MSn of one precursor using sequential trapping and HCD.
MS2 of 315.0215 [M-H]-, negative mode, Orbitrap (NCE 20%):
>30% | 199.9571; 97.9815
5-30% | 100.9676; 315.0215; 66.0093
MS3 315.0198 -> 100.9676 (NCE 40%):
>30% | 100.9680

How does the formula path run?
C8H10F3N4O2S2- -(C7H10N4O2S)-> CF3S-
- Top-ranked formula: C8H11F3N4O2S2
- Annotation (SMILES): CC(CO)CNC(=O)Nc1nnc(SC(F)(F)F)s1
